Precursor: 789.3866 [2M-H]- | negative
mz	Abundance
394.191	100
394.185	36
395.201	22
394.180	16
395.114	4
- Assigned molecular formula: C21H25N5O3
- Instrument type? Bruker timsTOF Pro 2
- Collision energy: 20 eV
- CCS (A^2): 278.2
